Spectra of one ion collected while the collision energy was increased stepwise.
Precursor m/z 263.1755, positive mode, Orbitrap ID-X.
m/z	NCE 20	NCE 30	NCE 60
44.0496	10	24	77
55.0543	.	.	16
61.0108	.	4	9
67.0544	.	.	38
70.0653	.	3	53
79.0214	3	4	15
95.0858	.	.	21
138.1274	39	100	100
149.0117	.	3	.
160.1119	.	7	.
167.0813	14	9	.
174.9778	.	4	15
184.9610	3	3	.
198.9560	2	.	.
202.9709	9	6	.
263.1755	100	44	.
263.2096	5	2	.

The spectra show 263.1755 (C15H23N2O2+) as the strongest signal at low energy, with 138.1274 (C9H16N+) taking its place at high energy.
1. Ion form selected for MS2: [M+H-H2O]+
2. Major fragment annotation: 167.0813 C8H11N2O2+, 138.1274 C9H16N+, 95.0858 C7H11+, 70.0653 C4H8N+, 67.0544 C5H7+, 55.0543 C4H7+, 44.0496 C2H6N+
3. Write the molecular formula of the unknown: C15H24N2O3
4. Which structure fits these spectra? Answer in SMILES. CC(C)(O)C1CCN(Cc2noc3c2COCC3)CC1
